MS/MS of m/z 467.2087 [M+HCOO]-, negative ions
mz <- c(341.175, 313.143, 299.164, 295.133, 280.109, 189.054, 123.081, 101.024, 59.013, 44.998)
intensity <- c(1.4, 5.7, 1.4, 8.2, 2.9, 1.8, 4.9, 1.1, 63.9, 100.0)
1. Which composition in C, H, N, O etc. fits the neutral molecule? C23H31FO6
2. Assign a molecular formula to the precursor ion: C24H32FO8-
3. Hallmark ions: 59.013 = acetate or sugar cross-ring ion
4. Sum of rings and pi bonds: 8
5. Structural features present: ester, ketone, alcohol, steroid-type tetracycle
6. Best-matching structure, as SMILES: CC(=O)OCC(=O)C1(O)CCC2C3CCC4=CC(=O)CCC4(C)C3(F)C(O)CC21C
7. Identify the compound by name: Fludrocortisone acetate
8. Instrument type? Orbitrap ID-X
9. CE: 60% (normalized)
